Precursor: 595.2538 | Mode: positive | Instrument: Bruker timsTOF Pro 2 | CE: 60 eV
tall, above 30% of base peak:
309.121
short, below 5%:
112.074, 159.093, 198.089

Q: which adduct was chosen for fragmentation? [2M+Na]+. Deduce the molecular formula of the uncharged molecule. C16H18N2O3. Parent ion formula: C32H36N4NaO6+. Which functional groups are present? amide, benzene ring, furan. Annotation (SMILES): CCc1cccc(NC(=O)CCNC(=O)c2ccco2)c1.
